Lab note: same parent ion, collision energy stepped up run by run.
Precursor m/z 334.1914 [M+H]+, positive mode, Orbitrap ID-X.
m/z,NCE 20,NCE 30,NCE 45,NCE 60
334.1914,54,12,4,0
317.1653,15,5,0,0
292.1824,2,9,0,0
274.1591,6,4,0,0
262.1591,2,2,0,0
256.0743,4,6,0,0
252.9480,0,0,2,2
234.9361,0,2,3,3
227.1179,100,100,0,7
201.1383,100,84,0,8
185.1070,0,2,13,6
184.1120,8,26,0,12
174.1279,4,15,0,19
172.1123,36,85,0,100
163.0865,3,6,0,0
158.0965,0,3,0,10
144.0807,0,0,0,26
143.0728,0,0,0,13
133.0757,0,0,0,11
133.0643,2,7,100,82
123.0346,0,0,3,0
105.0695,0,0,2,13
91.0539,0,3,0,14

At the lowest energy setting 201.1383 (C13H17N2+) is the base peak; at the highest, 172.1123 (C12H14N+) is.
1. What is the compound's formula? C21H23N3O
2. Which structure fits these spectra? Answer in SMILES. CCn1cc2c3c(cccc31)CN(C(=O)NCc1ccccc1)CC2
3. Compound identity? N-benzyl-1-ethyl-1,3,4,6-tetrahydro-5H-azepino[5,4,3-cd]indole-5-carboxamide
